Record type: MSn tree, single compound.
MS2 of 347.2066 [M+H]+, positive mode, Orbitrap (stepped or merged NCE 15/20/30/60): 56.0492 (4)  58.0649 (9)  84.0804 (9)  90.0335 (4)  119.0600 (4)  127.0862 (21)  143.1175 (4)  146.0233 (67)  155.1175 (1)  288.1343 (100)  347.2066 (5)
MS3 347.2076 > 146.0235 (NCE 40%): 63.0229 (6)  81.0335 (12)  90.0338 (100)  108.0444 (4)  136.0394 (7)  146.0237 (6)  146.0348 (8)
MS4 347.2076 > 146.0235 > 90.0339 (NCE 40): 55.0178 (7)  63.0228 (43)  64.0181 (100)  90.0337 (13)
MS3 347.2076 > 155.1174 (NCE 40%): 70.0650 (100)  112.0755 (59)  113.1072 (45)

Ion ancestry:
C18H27N4O3+ -(C10H23N3O)-> C8H4NO2+ -(C2O2)-> C6H4N+
Question: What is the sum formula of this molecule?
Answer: C18H26N4O3
Question: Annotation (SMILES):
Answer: CC(=O)N1CCCN(C(=O)Nc2ccc(C(=O)NC(C)C)cc2)CC1
